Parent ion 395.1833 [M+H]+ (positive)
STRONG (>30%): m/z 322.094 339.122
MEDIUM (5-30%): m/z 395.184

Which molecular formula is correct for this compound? C20H22N6O3
Losses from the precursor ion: C4H8 (butene) to 339.122
Degree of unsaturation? 13
functional_groups: amide, benzene ring, pyrazole
Structure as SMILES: Cc1c(C(=O)Nc2cccc(C(=O)NC(C)(C)C)c2)cnn1-c1ccc(=O)[nH]n1
Instrument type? Bruker timsTOF Pro 2
Which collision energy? 20 eV
CCS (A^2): 210.7
